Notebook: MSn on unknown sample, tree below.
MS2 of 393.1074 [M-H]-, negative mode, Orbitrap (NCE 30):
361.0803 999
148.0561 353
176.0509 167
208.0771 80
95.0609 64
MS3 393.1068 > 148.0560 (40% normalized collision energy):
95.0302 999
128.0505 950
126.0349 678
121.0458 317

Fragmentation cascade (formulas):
C19H16F3N2O4- -(C10H9F2NO4)-> C9H7FN-
FORMULA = C19H17F3N2O4
SMILES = COC(=O)N1CCc2ccc(F)cc2C1C(=O)Nc1cccc(OC(F)F)c1
